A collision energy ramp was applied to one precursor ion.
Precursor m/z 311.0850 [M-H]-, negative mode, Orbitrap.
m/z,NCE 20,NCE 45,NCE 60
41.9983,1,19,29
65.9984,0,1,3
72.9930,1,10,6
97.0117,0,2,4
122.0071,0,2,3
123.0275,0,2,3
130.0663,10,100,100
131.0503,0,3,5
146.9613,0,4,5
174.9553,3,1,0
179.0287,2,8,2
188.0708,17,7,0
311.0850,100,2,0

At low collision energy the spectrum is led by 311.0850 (C17H15N2O2S-); at high energy, 130.0663 (C9H8N-) takes over.
1. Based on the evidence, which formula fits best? C17H16N2O2S
2. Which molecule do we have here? 2-(4-METHYLPHENYL)-N-[3-(5-METHYLTHIOPHEN-2-YL)-1,2-OXAZOL-5-YL]ACETAMIDE
3. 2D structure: Cc1ccc(CC(=O)Nc2cc(-c3ccc(C)s3)no2)cc1
